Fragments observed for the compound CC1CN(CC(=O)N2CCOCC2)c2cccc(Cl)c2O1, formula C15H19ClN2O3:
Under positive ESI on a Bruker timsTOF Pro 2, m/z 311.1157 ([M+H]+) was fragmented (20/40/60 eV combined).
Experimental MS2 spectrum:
high [above 30% of base peak]: 196.053 [C10H11ClNO+] | mid [5-30%]: 99.000 [C5H4Cl+]; 154.006 [C7H5ClNO+]; 168.022 [C8H7ClNO+]; 311.116 [C15H20ClN2O3+] | low [below 5%]: 126.995 [C6H4ClO+]; 160.076 [C10H10NO+]; 161.083; 181.029
